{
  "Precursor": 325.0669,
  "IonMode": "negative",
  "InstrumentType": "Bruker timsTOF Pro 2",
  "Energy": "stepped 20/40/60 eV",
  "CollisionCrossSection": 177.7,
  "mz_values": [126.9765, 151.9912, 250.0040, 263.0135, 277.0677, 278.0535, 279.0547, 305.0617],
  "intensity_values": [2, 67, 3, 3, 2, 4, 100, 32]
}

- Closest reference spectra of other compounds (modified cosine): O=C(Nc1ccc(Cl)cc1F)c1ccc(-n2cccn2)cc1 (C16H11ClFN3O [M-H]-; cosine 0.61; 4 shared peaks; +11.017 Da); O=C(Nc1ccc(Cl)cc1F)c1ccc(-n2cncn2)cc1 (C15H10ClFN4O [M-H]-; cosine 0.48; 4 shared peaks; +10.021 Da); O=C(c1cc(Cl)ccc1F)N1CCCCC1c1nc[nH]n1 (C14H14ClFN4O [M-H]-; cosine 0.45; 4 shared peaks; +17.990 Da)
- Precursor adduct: [M-H]-
- Exact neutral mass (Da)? 326.0746
- Suggest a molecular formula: C14H13ClF2N4O
- NEUTRAL_LOSSES: FH (hydrogen fluoride) to 305.0617
- Proposed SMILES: O=C(c1cc(F)c(Cl)cc1F)N1CCCCC1c1nc[nH]n1
- Name: 1-(4-chloro-2,5-difluorobenzoyl)-2-(1H-1,2,4-triazol-3-yl)piperidine
